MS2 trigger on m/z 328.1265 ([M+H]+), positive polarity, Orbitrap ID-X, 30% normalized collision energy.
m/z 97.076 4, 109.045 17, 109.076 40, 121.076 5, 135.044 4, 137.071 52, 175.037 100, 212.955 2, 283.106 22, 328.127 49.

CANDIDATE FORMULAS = C15H16F3N3O2 (-0.7 ppm), C10H22FN5O2S2 (-2.1 ppm), C10H14FN9O3 (-3.5 ppm), C10H19F6N3S (-3.6 ppm), C10H19F2N5O3S (+4.8 ppm); 28 CHNOPSFCl formulas within 5 ppm
FORMULA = C15H16F3N3O2
SMILES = Cc1cc(C)n(CC(=O)NCc2ccccc2OC(F)(F)F)n1
